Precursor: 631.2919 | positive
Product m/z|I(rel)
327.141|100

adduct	[2M+Na]+
formula	C13H19F3N4O
fragments	327.141 C13H19F3N4NaO+
rdbe	5
instrument	Bruker timsTOF Pro 2
collision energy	40 eV
ccs	246.9
